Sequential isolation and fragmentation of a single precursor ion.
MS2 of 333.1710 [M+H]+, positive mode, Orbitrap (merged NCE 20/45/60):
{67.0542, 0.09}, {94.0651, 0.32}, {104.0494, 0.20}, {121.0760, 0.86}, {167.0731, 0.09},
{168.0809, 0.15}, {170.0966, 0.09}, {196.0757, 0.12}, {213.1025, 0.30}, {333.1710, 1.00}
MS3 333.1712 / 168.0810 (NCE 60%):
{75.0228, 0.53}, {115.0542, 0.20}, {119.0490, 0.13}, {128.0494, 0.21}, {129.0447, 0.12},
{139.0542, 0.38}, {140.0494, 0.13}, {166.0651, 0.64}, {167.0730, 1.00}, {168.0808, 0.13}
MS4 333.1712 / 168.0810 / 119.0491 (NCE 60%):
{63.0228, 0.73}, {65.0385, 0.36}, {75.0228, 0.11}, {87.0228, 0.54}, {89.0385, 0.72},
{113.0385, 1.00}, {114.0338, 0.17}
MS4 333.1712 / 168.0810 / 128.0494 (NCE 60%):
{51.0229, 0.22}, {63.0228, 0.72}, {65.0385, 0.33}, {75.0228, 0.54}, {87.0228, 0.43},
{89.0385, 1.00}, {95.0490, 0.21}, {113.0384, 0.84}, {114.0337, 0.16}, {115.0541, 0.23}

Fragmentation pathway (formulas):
C20H21N4O+, minus C8H11N3O gives C12H10N+, minus C3H4 gives C9H6N+
{"formula": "C20H20N4O", "smiles": "n1c(C2CC2)cc(C(=O)NC2CCc3nc[nH]c3C2)c2ccccc12"}
